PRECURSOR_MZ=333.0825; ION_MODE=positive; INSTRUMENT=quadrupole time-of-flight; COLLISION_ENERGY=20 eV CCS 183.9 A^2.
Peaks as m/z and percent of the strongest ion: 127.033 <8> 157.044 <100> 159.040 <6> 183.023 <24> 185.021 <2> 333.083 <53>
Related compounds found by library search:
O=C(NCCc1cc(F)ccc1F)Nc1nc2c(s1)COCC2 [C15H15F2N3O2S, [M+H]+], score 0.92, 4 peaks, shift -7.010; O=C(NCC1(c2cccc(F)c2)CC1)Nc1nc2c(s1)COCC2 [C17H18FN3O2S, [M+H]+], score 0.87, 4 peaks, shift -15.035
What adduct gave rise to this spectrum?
[M+H]+
Which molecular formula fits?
C15H13FN4O2S
Resolved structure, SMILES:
N#Cc1ccc(F)c(CNC(=O)Nc2nc3c(s2)COCC3)c1
